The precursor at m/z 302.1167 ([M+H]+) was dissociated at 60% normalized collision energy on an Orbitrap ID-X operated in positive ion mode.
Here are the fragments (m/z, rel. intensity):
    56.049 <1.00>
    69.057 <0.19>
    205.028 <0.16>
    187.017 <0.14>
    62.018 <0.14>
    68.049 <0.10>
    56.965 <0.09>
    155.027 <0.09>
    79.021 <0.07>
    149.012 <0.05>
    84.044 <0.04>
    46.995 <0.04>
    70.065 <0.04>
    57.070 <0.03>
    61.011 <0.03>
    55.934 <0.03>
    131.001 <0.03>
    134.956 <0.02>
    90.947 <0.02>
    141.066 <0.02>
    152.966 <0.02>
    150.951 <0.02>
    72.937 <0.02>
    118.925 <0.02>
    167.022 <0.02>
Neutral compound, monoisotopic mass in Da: 301.1096
Precursor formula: C12H20N3O4S+
Formula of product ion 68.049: C4H6N+
Composition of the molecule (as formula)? C12H19N3O4S
Output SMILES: CCOC(=O)c1c(S(=O)(=O)N2CCCC2)nn(C)c1C
